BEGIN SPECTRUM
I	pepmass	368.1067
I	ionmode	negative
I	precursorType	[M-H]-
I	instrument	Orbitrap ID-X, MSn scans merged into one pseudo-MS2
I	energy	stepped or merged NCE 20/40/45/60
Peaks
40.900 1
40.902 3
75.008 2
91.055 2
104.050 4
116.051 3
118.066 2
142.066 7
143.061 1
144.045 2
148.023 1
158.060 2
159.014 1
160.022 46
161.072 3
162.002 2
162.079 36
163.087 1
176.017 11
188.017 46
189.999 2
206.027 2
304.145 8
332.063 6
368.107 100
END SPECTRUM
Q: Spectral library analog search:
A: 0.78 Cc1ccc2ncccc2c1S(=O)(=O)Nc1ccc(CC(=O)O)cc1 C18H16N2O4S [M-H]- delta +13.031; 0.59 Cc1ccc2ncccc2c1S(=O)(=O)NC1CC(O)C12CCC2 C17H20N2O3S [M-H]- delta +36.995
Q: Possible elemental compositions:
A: C10H23Cl2F2N5O3 (-1.7 ppm), C19H19N3O3S (-2.0 ppm), C12H16FN9O2S (+2.2 ppm), C12H21F5NO4P (+3.1 ppm), C19H16FN3O4 (+4.0 ppm); 54 CHNOPSFCl formulas within 5 ppm
Q: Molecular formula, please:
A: C19H19N3O3S
Q: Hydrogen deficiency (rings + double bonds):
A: 12
Q: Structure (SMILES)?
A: CNC(=O)Cc1ccc(NS(=O)(=O)c2c(C)ccc3cccnc23)cc1
